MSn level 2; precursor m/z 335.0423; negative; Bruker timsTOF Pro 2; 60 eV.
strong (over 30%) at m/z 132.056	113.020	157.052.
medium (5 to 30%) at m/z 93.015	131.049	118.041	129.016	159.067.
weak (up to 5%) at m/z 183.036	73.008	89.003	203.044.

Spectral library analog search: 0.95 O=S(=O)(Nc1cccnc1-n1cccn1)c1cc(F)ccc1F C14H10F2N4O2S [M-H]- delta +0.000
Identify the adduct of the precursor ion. [M-H]-
Formula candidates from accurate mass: C14H10F2N4O2S (+1.0 ppm), C11H23Cl2O3PS (+3.9 ppm), C10H16ClF3N2O3S (-7.9 ppm); 114 CHNOPSFCl formulas within 10 ppm
Neutral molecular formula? C14H10F2N4O2S
Parent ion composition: C14H9F2N4O2S-
What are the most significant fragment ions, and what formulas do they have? 157.052 C8H5N4-, 113.020 C6H3F2-, 93.015 C6H2F-
What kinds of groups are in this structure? sulfonamide; benzene ring; pyridine; pyrazole; aryl fluoride
Q: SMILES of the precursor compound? O=S(=O)(Nc1cccnc1-n1cccn1)c1cc(F)cc(F)c1
Identify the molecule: 3,5-difluoro-N-[2-(1H-pyrazol-1-yl)pyridin-3-yl]benzene-1-sulfonamide
